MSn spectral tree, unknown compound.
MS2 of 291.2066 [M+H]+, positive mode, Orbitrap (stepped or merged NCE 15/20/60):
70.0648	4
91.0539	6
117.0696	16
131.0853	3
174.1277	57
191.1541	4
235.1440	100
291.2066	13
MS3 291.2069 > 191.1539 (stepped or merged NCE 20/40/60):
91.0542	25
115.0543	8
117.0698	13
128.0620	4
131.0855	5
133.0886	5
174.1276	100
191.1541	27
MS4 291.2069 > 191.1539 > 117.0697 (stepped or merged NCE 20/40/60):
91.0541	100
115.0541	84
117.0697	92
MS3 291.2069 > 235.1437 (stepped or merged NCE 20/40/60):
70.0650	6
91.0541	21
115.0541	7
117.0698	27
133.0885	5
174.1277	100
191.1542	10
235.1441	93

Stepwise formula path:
C17H27N2O2+ -(C5H8O2)-> C12H19N2+ -(C3H10N2)-> C9H9+
C17H27N2O2+ -(C4H8)-> C13H19N2O2+
Predicted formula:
C17H26N2O2
Propose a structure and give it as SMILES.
c1(C2CC(NC(=O)OC(C)(C)C)CN(C)C2)ccccc1
